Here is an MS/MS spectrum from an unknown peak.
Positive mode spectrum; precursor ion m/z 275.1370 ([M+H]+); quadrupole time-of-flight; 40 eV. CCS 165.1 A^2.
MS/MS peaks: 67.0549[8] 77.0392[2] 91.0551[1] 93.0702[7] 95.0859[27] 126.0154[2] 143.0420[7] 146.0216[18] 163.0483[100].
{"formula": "C13H17F3N2O", "smiles": "OCC1CCC(Nc2ccc(C(F)(F)F)cn2)CC1"}
